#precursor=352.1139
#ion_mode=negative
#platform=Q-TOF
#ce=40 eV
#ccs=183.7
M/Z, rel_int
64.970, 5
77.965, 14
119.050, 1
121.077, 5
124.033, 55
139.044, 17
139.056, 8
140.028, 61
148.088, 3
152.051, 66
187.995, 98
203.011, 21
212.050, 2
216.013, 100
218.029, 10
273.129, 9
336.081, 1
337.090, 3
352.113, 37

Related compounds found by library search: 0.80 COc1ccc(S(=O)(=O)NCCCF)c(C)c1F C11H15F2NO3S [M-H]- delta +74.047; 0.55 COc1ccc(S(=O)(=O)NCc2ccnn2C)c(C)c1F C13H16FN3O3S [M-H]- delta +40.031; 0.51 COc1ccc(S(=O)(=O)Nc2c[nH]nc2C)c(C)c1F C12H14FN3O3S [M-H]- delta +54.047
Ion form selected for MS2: [M-H]-
Neutral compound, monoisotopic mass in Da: 353.1209
What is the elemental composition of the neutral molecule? C16H20FN3O3S
Structure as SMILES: COc1ccc(S(=O)(=O)NCC2CCc3nccn3C2)c(C)c1F
What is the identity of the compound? 3-fluoro-N-({5H,6H,7H,8H-imidazo[1,2-a]pyridin-6-yl}methyl)-4-methoxy-2-methylbenzene-1-sulfonamide
